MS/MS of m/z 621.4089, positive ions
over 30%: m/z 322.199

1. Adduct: [2M+Na]+
2. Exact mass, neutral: 299.2097
3. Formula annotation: C16H29NO4
4. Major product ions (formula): 322.199 C16H29NNaO4+
5. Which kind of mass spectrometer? Bruker timsTOF Pro 2
6. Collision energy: 20/40/60 eV combined
7. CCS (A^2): 258.5
